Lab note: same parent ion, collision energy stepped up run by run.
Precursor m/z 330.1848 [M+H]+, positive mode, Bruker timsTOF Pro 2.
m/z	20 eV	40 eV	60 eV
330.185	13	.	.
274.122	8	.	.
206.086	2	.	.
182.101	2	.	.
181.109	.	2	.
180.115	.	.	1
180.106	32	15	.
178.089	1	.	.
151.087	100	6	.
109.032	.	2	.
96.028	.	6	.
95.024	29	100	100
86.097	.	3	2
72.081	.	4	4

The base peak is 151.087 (C8H11N2O+) when the collision energy is low and 95.024 (C4H3N2O+) when it is high.
Which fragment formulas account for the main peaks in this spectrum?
180.106 C7H18NO2S+; 151.087 C8H11N2O+; 95.024 C4H3N2O+
What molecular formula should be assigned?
C15H27N3O3S
What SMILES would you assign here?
n1(C(C)(C)C)cc(C(=O)N(CC)C(C)CS(=O)(=O)CC)cn1
